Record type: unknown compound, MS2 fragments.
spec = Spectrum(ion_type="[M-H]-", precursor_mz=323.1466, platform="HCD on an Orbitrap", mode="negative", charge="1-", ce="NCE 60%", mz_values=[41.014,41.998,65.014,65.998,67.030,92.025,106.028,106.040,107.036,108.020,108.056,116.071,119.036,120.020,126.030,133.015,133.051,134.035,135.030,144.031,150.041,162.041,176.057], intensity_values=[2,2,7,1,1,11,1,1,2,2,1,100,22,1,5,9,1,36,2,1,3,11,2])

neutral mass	324.1546
precursor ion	C13H19N6O4-
fragments	162.041 C6H4N5O-, 134.035 C6H4N3O-, 133.015 C5HN4O-, 119.036 C5H3N4-, 116.071 C5H10NO2-
diagnostic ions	41.998 = cyanate
formula	C13H20N6O4
rdbe	7
class	Carboxylic acids and derivatives / Amino acids, peptides, and analogues
groups	ester; primary amine; aniline nitrogen; imidazole; pyrimidine
smiles	n1cn(COCCOC(=O)C(N)C(C)C)c2[nH]c(N)nc(=O)c12
name	Valacyclovir
